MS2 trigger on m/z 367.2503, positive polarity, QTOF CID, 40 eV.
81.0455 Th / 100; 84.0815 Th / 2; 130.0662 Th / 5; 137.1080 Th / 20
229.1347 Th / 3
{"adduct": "[M+H]+", "neutral_mass": "366.2420", "formula": "C22H30N4O", "groups": "amide; tertiary amine; benzene ring; pyrrolidine; pyrazole", "smiles": "C1CCCN1C(=O)C1Cc2ccccc2CN1Cc1cnn(C(C)(C)C)c1"}
